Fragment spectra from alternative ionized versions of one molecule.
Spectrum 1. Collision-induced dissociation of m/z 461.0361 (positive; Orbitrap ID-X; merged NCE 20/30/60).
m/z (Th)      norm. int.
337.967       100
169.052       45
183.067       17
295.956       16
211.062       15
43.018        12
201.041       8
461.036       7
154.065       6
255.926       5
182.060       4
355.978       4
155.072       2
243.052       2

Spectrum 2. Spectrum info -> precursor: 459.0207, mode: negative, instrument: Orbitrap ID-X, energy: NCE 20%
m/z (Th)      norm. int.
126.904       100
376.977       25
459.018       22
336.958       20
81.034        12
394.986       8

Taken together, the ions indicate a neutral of 460.0288 from 461.0361 as [M+H]+; 460.0280 from 459.0207 as [M-H]-.
Chemical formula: C20H17IN2O3. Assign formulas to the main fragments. from the [M+H]+ precursor, 337.967 C13H9INO2+; 295.956 C11H7INO+; 211.062 C13H9NO2+; 183.067 C12H9NO+; 169.052 C11H7NO+. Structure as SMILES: COc1ccc(N2C(=O)c3cc(I)ccc3NC2c2ccc(C)o2)cc1.
